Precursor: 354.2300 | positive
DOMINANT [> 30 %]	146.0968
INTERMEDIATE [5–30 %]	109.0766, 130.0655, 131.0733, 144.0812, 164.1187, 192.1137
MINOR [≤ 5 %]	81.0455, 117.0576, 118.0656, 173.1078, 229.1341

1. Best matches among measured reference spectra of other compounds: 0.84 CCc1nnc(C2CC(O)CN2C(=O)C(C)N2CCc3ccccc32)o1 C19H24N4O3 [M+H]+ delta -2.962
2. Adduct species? [M+H]+
3. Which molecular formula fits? C20H27N5O
4. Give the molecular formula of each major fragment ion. 192.1137 C10H14N3O+, 173.1078 C11H13N2+, 164.1187 C9H14N3+, 146.0968 C10H12N+, 144.0812 C10H10N+, 131.0733 C9H9N+, 130.0655 C9H8N+, 109.0766 C6H9N2+
5. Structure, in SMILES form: CCn1nccc1C1NC(=O)CCC1NC1CCc2cccnc2CC1
6. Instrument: Bruker timsTOF Pro 2
7. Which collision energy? 40 eV
